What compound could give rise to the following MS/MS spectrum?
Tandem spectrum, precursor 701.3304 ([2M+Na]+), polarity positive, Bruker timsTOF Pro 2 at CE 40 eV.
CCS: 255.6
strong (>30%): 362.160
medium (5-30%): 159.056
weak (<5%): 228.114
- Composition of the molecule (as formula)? C18H21N5O2
- What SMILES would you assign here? Cc1nc(C(=O)N2CCCC2c2noc(C(C)C)n2)c2ccccn12
